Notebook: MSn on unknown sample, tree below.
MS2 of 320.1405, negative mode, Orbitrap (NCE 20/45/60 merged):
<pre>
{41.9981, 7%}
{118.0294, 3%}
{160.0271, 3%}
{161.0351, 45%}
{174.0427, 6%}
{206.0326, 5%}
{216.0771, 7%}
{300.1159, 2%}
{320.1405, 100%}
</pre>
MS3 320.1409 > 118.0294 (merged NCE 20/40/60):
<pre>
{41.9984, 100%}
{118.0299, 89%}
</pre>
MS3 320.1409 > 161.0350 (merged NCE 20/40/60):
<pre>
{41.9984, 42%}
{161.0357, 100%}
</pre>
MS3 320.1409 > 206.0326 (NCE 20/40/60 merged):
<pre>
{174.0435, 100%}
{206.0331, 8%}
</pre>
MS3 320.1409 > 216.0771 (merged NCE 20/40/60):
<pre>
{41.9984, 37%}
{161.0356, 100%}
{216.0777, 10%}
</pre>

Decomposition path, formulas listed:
C19H18N3O2- -(C11H13N)-> C8H5N2O2-
C19H18N3O2- -(C8H8)-> C11H10N3O2-
Q: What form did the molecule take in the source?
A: [M-H]-
Q: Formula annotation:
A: C19H19N3O2
Q: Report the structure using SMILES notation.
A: c1cccc2c1CN(CCn1c(=O)[nH]c3ccccc3c1=O)CC2
